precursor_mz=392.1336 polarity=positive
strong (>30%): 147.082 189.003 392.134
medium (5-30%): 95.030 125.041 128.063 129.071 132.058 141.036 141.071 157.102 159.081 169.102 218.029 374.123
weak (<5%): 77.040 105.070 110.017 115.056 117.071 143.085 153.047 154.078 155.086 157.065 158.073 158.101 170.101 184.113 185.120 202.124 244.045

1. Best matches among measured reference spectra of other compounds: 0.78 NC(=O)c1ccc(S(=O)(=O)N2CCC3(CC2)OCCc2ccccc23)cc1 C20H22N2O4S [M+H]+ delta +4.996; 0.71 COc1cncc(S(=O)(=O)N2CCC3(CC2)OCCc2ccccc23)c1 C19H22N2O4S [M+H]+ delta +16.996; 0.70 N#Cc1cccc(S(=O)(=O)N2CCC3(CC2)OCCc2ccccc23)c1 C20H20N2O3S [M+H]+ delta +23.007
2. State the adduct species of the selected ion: [M+H]+
3. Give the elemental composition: C20H22FNO4S
4. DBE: 10
5. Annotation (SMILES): COc1ccc(S(=O)(=O)N2CCC3(CC2)OCCc2ccccc23)cc1F
6. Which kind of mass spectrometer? Bruker timsTOF Pro 2
7. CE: 20/40/60 eV combined
8. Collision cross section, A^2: 190.1
